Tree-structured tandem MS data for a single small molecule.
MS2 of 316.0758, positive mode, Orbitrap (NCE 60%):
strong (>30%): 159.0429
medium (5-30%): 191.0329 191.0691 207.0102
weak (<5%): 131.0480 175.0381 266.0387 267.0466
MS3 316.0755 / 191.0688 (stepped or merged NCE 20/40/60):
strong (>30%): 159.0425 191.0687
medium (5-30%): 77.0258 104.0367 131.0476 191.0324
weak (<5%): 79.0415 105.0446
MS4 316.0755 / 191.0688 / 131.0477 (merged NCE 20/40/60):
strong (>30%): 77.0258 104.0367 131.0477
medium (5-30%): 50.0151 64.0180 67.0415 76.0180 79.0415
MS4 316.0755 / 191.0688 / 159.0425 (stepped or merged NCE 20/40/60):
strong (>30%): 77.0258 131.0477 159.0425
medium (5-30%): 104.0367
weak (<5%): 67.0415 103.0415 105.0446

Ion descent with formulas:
C15H14N3O3S+, minus C6H5OS gives C9H9N3O2+, minus C2H4O2 gives C7H5N3+
C15H14N3O3S+, minus C6H5OS gives C9H9N3O2+, minus CH4O gives C8H5N3O+
- Name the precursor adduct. [M+H]+
- Formula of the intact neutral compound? C15H13N3O3S
- Enter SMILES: COC(=O)Nc1nc2ccc([S+]([O-])c3ccccc3)cc2[nH]1
